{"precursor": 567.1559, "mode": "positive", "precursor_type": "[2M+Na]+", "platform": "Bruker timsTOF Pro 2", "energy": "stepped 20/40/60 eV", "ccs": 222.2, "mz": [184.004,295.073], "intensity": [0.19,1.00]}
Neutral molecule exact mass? 272.0831
Which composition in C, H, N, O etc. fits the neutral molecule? C11H16N2O4S
Output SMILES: O=C(CN1CSCC1=O)NC1(C(=O)O)CCCC1
